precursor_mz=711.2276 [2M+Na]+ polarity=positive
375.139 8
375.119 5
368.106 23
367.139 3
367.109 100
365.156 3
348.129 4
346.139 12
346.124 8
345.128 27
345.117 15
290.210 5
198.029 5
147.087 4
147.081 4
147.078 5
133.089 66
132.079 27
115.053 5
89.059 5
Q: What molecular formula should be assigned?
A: C18H20N2O3S
Q: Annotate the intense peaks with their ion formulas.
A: 367.109 C18H20N2NaO3S+; 133.089 C9H11N+
Q: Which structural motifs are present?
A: amide, aniline nitrogen, sulfonamide, benzene ring
Q: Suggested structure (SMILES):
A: CC(=O)Nc1cc(S(=O)(=O)Nc2ccc3c(c2)CCC3)ccc1C
Q: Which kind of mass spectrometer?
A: Bruker timsTOF Pro 2
Q: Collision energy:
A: 20/40/60 eV combined
Q: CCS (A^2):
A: 264.4
